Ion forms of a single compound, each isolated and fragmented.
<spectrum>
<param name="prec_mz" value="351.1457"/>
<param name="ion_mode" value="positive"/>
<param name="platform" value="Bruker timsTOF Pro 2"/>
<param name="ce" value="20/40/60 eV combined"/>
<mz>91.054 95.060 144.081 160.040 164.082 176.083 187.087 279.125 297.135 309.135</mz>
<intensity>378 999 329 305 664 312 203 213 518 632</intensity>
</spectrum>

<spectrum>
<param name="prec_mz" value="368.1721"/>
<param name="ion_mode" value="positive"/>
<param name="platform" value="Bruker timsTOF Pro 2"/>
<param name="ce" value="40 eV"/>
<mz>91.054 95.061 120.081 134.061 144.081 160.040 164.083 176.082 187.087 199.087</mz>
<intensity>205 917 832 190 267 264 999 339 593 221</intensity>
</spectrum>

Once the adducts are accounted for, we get 367.1650 from 351.1457 as [M+H-NH3]+; 367.1648 from 368.1721 as [M+H]+.
Which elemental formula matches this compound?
C19H21N5O3
Write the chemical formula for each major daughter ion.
from the [M+H-NH3]+ precursor, 309.135 C17H17N4O2+, 297.135 C16H17N4O2+, 164.082 C8H10N3O+, 95.060 C5H7N2+, 91.054 C7H7+
Give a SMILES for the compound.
Cc1cccc(N(CCC(N)=O)C(=O)c2cc(Cn3cc(C)cn3)on2)c1
